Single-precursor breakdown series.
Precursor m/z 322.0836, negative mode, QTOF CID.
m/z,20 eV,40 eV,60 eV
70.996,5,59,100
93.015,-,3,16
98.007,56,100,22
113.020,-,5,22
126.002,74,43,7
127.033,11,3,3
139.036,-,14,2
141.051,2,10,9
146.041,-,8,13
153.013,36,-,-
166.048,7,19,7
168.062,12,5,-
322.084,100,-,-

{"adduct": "[M-H]-", "fragments": "168.062 C9H8F2N-; 166.048 C9H6F2N-; 153.013 C6H5N2OS-; 146.041 C9H5FN-; 139.036 C8H5F2-; 127.033 C5H7N2S-; 126.002 C5H4NOS-; 98.007 C4H4NS-", "formula": "C15H15F2N3OS", "smiles": "Cc1ncsc1CNC(=O)N1CCc2c(F)cc(F)cc2C1"}
